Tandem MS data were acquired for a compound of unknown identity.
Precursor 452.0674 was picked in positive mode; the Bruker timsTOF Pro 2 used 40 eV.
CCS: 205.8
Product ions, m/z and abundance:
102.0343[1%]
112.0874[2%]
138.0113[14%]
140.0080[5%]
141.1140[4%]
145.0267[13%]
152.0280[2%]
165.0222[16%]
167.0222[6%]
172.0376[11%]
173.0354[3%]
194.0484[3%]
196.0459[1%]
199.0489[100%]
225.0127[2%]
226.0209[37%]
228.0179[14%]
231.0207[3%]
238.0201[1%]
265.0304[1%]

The [M+H]+ assignment implies a neutral mass of 452.0674 - 1.0073 = 451.0601 Da.
Taking C18H13ClF3N7S from the 350 candidates at 10 ppm (+1.7 ppm error, RDBE 14).
Reading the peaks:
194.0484 C9H9ClN3+, loss of C9H5F3N4S
145.0267 C7H4F3+, loss of C11H10ClN7S
Putative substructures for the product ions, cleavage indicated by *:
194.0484 *c1nnc(-c2ccccc2Cl)n1C
145.0267 *c1ccc(C(F)(F)F)cc1
Pretty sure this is Cn1c(SCc2nnnn2-c2ccc(C(F)(F)F)cc2)nnc1-c1ccccc1Cl - formula checks out as C18H13ClF3N7S.
